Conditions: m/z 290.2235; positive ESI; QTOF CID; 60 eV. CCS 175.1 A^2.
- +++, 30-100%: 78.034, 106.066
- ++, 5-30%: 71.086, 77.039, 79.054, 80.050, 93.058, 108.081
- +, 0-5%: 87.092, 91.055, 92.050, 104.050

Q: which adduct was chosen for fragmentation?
[M+H]+
What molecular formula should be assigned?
C17H27N3O
Any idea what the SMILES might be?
CCC(C)(C)C(=O)N1CCN(C(C)c2cccnc2)CC1
Compound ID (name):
2,2-dimethyl-1-{4-[1-(pyridin-3-yl)ethyl]piperazin-1-yl}butan-1-one
